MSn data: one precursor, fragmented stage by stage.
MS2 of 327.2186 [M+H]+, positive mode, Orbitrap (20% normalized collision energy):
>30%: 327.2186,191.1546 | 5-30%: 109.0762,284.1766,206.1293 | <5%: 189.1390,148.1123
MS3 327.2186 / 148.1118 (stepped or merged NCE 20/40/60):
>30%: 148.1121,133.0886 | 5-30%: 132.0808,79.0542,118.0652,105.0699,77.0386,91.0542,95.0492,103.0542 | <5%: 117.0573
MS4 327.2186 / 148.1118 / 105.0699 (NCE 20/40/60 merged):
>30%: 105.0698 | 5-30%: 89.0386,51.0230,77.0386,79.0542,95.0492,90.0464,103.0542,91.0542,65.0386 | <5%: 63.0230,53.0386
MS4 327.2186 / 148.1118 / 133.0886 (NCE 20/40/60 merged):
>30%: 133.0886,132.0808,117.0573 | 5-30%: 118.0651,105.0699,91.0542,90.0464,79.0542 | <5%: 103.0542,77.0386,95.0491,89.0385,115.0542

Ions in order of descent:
C19H27N4O+, minus C9H13N3O gives C10H14N+, minus C2H5N gives C8H9+
C19H27N4O+, minus C9H13N3O gives C10H14N+, minus CH3 gives C9H11N+
1. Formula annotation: C19H26N4O
2. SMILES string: c1(C)c(C)cccc1N1CCN(C(=O)Cc2c(C)n[nH]c2C)CC1
3. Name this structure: 2-(3,5-dimethyl-1H-pyrazol-4-yl)-1-[4-(2,3-dimethylphenyl)piperazin-1-yl]ethan-1-one
